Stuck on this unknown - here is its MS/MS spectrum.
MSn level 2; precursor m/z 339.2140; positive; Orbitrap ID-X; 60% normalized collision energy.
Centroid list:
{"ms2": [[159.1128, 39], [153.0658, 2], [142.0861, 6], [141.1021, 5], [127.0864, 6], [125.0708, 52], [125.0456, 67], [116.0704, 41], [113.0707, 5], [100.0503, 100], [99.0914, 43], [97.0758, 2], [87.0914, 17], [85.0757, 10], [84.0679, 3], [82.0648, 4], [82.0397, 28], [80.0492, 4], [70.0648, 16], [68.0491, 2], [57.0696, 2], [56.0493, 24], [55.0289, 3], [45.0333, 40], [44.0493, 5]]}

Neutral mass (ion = [M+H]+): 339.2140 - 1.0073 = 338.2067 Da.
Neutral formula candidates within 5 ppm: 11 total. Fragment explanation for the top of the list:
C15H26N6O3 +0.3 ppm, 100%
C15H34N2O2S2 +1.6 ppm, 58%
C10H27ClN10O +2.8 ppm, 55%
C12H27FN6O4 -3.1 ppm, 71%
C13H31N4O4P -4.6 ppm, 71%
C15H26N6O3 is favoured by the fragmentation data (+0.3 ppm; RDBE 6).
Main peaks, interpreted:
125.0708 C6H9N2O+, loss of C9H18N4O2
125.0456 C4H5N4O+, loss of C11H22N2O2
116.0704 C5H10NO2+, loss of C10H17N5O
99.0914 C5H11N2+, loss of C10H16N4O3
45.0333 C2H5O+, loss of C13H22N6O2
Observed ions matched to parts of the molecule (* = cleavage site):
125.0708 *CC(=O)N1CCN(*)CC1
125.0456 *C(=O)NCc1ncnn1*
The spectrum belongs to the C15H26N6O3 compound COCC(=O)N1CCN(C(=O)NCc2ncnn2C(C)(C)C)CC1.
